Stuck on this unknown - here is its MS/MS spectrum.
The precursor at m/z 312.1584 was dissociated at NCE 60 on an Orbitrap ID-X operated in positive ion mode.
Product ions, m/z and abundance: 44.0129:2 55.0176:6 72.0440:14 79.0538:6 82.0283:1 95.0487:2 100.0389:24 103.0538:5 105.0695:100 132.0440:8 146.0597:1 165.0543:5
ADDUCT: [M+H]+
FORMULA: C19H21NO3
SMILES: Cc1ccc(OC(=O)CCC(=O)NC(C)c2ccccc2)cc1
